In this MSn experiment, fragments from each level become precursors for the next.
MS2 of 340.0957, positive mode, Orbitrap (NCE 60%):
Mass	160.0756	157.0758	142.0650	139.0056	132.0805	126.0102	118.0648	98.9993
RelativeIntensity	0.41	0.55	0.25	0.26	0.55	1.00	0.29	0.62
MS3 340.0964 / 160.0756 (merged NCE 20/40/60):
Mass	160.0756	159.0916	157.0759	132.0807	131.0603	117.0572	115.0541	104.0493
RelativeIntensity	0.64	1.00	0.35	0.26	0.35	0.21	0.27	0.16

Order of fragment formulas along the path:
C17H15ClN5O+, minus C7H5ClN4 gives C10H10NO+
{"adduct": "[M+H]+", "formula": "C17H14ClN5O", "smiles": "CC1Cc2ccccc2N1C(=O)c1nnn(-c2ccc(Cl)cc2)n1"}
